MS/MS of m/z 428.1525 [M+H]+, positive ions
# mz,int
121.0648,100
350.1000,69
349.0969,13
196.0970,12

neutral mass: 427.1453
candidate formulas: C23H25NO5S (-0.3 ppm), C17H26N5O4PS (+2.1 ppm), C14H24F3N7OS2 (+3.8 ppm); 90 CHNOPSFCl formulas within 5 ppm
formula: C23H25NO5S
smiles: COc1ccc(CN(C(=O)Cc2cccs2)c2cc(OC)c(OC)c(OC)c2)cc1
name: VII-31
instrument: Orbitrap ID-X
collision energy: 20% (normalized)
